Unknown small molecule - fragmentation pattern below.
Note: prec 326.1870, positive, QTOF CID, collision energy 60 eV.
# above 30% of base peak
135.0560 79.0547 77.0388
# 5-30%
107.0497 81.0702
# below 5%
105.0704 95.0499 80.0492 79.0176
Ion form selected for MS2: [M+H]+. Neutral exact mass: 325.1790. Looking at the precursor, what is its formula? C19H24N3O2+. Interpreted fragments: 135.0560 C7H7N2O+; 79.0547 C6H7+; 77.0388 C6H5+. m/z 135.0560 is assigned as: C7H7N2O+. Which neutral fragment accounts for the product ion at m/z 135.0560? C12H17NO. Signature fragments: 77.0388 = phenyl. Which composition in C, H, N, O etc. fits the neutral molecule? C19H23N3O2. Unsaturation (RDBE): 10. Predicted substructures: amide, benzene ring, pyrazole. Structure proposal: C1(NC(=O)c2cc(C3CC3)[nH]n2)CCC(Oc2ccccc2)CC1.
